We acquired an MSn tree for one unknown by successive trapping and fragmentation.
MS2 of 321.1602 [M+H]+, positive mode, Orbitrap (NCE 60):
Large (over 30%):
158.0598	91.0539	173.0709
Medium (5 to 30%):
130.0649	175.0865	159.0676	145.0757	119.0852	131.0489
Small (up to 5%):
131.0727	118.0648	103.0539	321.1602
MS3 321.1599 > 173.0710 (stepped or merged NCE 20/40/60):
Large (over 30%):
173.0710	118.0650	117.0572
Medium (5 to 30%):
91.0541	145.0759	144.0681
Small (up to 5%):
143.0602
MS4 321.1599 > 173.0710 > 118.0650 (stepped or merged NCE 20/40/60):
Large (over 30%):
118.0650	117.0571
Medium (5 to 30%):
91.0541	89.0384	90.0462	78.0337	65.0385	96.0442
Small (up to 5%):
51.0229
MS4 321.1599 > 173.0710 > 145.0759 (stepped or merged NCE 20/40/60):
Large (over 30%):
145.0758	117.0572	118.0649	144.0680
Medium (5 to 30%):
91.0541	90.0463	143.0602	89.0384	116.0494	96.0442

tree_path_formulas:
C20H21N2O2+ -(C10H12O)-> C10H9N2O+ -(C2HNO)-> C8H8N+
C20H21N2O2+ -(C10H12O)-> C10H9N2O+ -(CO)-> C9H9N2+
1. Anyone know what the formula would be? C20H20N2O2
2. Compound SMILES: CCC(C(=O)NCc1ccc(-c2ccoc2)nc1)c1ccccc1
